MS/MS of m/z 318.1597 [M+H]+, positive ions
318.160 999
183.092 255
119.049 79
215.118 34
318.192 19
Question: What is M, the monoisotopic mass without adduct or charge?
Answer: 317.1528
Question: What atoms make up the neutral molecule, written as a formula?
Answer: C20H19N3O
Question: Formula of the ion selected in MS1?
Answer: C20H20N3O+
Question: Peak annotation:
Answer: 183.092 C12H11N2+; 119.049 C8H7O+
Question: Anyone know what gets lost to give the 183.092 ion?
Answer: C8H9NO
Question: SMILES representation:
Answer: c1ccccc1-c1ncc(CCNC(=O)c2ccccc2C)cn1
Question: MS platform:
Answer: Orbitrap ID-X
Question: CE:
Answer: NCE 20
